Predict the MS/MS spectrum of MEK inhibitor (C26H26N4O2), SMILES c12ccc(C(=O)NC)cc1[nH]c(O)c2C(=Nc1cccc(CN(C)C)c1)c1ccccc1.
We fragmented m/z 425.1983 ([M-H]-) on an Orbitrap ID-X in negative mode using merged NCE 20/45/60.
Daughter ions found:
strong, 30-100%: [425.1971]
medium, 5-30%: [214.0616 381.1467 380.1395 324.1256 249.1024 192.0812 149.1078]
weak, 0-5%: [352.1444 223.0630 157.0404]
